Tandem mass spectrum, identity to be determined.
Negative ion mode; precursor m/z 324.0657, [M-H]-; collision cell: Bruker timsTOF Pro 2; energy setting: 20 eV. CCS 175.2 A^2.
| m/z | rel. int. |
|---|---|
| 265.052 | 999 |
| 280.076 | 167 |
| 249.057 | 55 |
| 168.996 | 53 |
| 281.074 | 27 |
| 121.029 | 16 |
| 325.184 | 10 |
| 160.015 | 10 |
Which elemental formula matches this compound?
C13H15N3O5S
Resolved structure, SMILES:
COc1ccc(CC(=O)O)cc1S(=O)(=O)Nc1cnn(C)c1
